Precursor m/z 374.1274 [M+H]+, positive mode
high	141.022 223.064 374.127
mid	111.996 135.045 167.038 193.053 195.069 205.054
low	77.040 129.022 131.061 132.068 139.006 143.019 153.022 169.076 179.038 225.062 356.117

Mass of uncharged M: 373.1193. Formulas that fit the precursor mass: C10H22ClFN7O3P (+1.9 ppm), C19H20ClN3O3 (+2.2 ppm), C16H24Cl2F3NO (+3.8 ppm), C10H24N5O6PS (+4.4 ppm); 104 CHNOPSFCl formulas within 10 ppm. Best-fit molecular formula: C19H20ClN3O3. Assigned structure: O=C(O)c1cccc(CNC(=O)C2CCN(c3ccc(Cl)cn3)CC2)c1. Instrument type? Bruker timsTOF Pro 2. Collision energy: 20/40/60 eV combined. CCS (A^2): 180.1.
